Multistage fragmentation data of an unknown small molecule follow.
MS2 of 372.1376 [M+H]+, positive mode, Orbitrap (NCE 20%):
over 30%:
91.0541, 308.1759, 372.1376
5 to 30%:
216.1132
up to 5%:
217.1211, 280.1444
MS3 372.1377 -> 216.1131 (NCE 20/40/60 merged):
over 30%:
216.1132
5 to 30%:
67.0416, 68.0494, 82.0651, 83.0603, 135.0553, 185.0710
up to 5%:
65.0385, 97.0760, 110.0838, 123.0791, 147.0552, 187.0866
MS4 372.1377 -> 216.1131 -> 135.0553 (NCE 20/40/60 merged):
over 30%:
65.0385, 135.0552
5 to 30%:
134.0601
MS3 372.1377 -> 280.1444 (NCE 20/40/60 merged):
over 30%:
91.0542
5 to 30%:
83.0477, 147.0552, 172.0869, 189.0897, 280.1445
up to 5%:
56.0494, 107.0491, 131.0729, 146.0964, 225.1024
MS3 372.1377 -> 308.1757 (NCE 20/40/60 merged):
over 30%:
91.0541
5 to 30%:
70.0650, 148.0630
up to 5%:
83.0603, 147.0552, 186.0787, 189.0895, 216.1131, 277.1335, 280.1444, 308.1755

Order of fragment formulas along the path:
C19H22N3O3S+ -(C7H8O2S)-> C12H14N3O+ -(C5H7N)-> C7H7N2O+
Deduce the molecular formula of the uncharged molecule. C19H21N3O3S
SMILES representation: CN(C1CCN(c2nc3ccccc3o2)C1)S(=O)(=O)Cc1ccccc1
Library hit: N-[1-(1,3-benzoxazol-2-yl)pyrrolidin-3-yl]-N-methyl-1-phenylmethanesulfonamide
